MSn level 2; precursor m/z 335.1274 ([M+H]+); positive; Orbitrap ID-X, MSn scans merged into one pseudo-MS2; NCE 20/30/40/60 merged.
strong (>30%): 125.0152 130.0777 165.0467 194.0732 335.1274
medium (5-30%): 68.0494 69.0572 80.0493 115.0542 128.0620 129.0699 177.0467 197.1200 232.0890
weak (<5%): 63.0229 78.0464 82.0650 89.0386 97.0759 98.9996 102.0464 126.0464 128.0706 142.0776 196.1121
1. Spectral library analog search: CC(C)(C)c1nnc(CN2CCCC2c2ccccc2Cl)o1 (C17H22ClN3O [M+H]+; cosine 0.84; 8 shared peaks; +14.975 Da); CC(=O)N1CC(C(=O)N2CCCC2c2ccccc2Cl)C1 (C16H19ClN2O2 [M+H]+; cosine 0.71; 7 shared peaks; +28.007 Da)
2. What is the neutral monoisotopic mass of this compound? 334.1197
3. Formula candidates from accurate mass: C11H16F2N6O4 (0.0 ppm), C16H19ClN4O2 (+1.4 ppm), C16H27ClOS2 (+2.8 ppm), C10H20F2N2O8 (+4.0 ppm); 38 CHNOPSFCl formulas within 5 ppm
4. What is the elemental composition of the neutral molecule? C16H19ClN4O2
5. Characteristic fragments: 125.0152 = chlorobenzyl
6. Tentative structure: O=C(O)Cn1cc(CCN2CCCC2c2cccc(Cl)c2)nn1
